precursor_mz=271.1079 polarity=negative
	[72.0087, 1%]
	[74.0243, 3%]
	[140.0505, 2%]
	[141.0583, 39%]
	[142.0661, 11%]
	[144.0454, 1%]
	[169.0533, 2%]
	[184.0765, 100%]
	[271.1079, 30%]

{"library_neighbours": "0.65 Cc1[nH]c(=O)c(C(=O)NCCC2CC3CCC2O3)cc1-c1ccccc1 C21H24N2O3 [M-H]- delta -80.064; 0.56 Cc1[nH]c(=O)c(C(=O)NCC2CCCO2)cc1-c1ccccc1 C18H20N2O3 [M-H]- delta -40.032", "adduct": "[M-H]-", "formula": "C15H16N2O3", "fragments": "184.0765 C12H10NO-, 142.0661 C10H8N-, 141.0583 C10H7N-", "smiles": "CC(=O)c1ccc2cc(NCC(N)C(=O)O)ccc2c1", "name": "L-ANAP", "instrument": "Orbitrap ID-X, MSn scans merged into one pseudo-MS2", "collision_energy": "merged NCE 20/30/40/60"}
